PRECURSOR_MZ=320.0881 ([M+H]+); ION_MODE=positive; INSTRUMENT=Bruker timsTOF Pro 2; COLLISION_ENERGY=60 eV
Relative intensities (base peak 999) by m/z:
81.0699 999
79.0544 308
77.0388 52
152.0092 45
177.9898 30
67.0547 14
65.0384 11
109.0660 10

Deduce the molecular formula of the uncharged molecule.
C12H15F2N3O3S
Putative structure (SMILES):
COC(=O)C1CCCC(C(=O)Nc2nnc(C(F)F)s2)C1
